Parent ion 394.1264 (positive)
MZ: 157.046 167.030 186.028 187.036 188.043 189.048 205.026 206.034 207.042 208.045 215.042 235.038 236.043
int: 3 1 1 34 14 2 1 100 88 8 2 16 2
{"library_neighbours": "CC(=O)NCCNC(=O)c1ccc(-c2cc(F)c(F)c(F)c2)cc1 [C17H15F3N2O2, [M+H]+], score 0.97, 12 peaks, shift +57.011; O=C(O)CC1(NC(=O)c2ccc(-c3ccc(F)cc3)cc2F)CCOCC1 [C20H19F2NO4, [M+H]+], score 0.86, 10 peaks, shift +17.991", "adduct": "[M+H]+", "candidate_formulas": "C12H20ClF4N5O3 (+0.1 ppm), C20H18F3NO4 (+0.8 ppm), C13H30Cl2N3O2PS (+4.5 ppm), C12H26Cl2FN5O2S (+5.8 ppm); 140 CHNOPSFCl formulas within 10 ppm", "formula": "C20H18F3NO4", "rdbe": "11", "groups": "carboxylic acid; amide; benzene ring; aryl fluoride", "smiles": "O=C(O)CN(C(=O)c1ccc(-c2cc(F)c(F)c(F)c2)cc1)C1CCOCC1", "name": "2-[N-(oxan-4-yl)-1-{3',4',5'-trifluoro-[1,1'-biphenyl]-4-yl}formamido]acetic acid", "instrument": "Bruker timsTOF Pro 2", "collision_energy": "60 eV", "ccs": "193.1"}
